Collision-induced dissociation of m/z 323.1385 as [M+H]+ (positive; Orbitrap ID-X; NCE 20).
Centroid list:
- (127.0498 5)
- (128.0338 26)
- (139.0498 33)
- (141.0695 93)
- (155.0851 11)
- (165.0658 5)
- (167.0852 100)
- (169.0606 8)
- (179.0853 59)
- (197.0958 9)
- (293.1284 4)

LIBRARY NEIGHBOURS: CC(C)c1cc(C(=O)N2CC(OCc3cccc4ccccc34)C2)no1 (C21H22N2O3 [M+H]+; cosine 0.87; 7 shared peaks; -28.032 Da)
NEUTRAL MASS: 322.1317
FORMULA: C19H18N2O3
FRAGMENTS: 197.0958 C14H13O+, 179.0853 C14H11+, 169.0606 C7H9N2O3+, 167.0852 C13H11+, 165.0658 C8H9N2O2+, 155.0851 C12H11+, 141.0695 C11H9+, 139.0498 C6H7N2O2+
SMILES: Cc1nc(C(=O)N2CC(OCc3cccc4ccccc34)C2)co1
